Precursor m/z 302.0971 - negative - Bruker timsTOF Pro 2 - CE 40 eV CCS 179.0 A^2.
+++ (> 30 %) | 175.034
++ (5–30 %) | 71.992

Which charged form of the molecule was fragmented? [M-H]-
What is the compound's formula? C15H17N3O2S
Peak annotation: 175.034 C9H7N2S-
Give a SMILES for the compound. c1ccc(-c2cnc(NC(=O)NC3CCOCC3)s2)cc1
